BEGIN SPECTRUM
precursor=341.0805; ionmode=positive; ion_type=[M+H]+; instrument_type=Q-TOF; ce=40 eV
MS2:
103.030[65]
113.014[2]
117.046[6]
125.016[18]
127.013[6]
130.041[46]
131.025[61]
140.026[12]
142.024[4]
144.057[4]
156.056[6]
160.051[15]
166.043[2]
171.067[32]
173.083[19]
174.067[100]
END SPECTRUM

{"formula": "C17H13ClN4O2", "smiles": "O=C(c1ccc(C#N)cn1)N1CCNC(=O)C1c1ccccc1Cl"}
